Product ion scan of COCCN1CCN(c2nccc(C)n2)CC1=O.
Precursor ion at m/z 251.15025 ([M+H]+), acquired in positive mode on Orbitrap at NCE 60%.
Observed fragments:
strong (>30%): 70.06484 111.05512 122.07115 136.08690 148.08690 150.10255
medium (5-30%): 42.03370 59.04890 68.04920 94.06490 95.06015 98.05981 102.09111 109.07585 120.05549 134.07124
